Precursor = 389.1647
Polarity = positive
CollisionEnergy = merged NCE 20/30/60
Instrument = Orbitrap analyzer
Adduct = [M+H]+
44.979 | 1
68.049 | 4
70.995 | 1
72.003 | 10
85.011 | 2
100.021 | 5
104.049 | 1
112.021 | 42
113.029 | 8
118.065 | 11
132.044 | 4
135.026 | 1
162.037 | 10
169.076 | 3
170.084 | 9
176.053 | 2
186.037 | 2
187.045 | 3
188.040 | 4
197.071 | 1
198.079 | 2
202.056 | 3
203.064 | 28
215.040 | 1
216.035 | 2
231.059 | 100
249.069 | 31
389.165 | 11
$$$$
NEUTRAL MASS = 388.1569
PRECURSOR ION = C19H25N4O3S+
FRAGMENTS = 231.059 C12H11N2OS+, 203.064 C11H11N2S+, 112.021 C5H6NS+
FORMULA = C19H24N4O3S
RDBE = 10
GROUPS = amide, methoxy, aniline nitrogen, benzene ring, piperazine, thiazole
SMILES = COCC(=O)N1CCN(C(=O)c2cccc(NCc3nc(C)cs3)c2)CC1
